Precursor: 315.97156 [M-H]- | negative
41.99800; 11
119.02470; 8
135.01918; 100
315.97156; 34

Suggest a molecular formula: C13H8BrN3O2
Major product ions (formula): 41.99800 CNO-
Structurally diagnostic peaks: 41.99800 = cyanate
Propose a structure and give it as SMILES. O=c1[nH]cccc1-c1nc(-c2ccccc2Br)no1
Molecule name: 3-[3-(2-BROMOPHENYL)-1,2,4-OXADIAZOL-5-YL]-1,2-DIHYDROPYRIDIN-2-ONE
MS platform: Orbitrap ID-X
Collision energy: 30% (normalized)
